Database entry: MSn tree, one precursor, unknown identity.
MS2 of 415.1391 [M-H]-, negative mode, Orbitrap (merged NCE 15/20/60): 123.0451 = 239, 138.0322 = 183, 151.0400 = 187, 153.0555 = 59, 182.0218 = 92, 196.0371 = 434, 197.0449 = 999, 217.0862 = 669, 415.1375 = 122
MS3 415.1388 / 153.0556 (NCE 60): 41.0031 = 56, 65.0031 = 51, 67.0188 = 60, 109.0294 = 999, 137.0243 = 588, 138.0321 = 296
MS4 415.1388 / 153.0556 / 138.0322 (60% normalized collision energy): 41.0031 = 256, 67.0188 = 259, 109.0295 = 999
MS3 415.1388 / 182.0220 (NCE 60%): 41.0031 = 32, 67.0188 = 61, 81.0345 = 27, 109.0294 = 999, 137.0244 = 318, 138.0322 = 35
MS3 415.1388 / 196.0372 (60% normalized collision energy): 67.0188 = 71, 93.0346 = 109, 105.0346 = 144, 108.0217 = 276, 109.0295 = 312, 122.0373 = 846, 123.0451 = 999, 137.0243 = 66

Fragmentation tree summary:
C22H23O8-, minus C14H14O5 gives C8H9O3-, minus CH3 gives C7H6O3-
C22H23O8-, minus C14H17O3 gives C8H6O5-
C22H23O8-, minus C13H15O3 gives C9H8O5-
1. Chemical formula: C22H24O8
2. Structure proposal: CC=CC1=CC2=C(CO1)C(=O)C(C)(O)C(OC(=O)c1c(O)cc(OC)c(O)c1C)C2
